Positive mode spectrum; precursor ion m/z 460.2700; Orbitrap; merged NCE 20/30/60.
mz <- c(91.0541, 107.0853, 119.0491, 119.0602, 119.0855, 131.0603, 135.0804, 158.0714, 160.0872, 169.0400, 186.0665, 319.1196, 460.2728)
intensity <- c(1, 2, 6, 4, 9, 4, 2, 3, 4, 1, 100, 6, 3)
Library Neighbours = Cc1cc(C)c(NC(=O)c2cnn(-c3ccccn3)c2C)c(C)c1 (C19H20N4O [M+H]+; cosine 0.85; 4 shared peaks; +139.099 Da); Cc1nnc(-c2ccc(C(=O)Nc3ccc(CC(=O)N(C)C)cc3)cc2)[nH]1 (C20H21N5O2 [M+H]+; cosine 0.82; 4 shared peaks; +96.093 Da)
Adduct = [M+H]+
Candidate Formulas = C22H34ClN9 (+0.3 ppm), C27H33N5O2 (-1.5 ppm), C20H39F2NO8 (-3.6 ppm), C21H39Cl2N7 (-3.6 ppm); 45 CHNOPSFCl formulas within 5 ppm
Formula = C27H33N5O2
Fragments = 319.1196 C18H15N4O2+, 186.0665 C10H8N3O+, 160.0872 C9H10N3+, 158.0714 C9H8N3+, 131.0603 C8H7N2+, 119.0602 C7H7N2+, 119.0491 C8H7O+
Class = Azoles / Pyrazoles
Groups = amide; benzene ring; pyrazole
Smiles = C(=O)(NCc1ccc(C(=O)NCCCC2CCCCC2)cc1)c1cnn(-c2ccccc2)c1N
